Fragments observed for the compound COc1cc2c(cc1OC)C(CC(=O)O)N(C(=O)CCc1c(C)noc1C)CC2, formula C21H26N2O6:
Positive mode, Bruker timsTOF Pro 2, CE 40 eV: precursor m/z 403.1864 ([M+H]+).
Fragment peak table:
mz,intensity,formula
110.0606,13,C6H8NO+
160.0873,10,C11H12O+
176.0808,8,
189.0916,12,C12H13O2+
191.1072,28,C12H15O2+
192.1024,100,C11H14NO2+
217.0866,18,C13H13O3+
234.1130,21,C13H16NO3+
Collision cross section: 195.0
